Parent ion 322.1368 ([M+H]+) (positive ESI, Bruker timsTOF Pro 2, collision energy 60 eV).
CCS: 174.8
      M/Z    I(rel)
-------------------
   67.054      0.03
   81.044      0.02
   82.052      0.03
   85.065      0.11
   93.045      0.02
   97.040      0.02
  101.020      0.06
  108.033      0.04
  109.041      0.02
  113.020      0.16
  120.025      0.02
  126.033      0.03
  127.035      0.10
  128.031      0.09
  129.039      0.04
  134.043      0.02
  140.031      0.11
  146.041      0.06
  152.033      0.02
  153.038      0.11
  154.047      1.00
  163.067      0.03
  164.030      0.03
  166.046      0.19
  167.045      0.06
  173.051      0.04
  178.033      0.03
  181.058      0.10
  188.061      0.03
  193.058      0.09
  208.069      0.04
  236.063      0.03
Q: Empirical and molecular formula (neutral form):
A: C16H17F2N3O2
Q: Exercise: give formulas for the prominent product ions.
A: 181.058 C9H7F2N2+, 113.020 C6H3F2+, 85.065 C5H9O+
Q: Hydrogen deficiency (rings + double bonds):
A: 9
Q: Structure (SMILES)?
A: Cc1c(NC(=O)C2(C)CCOC2)cnn1-c1ccc(F)cc1F
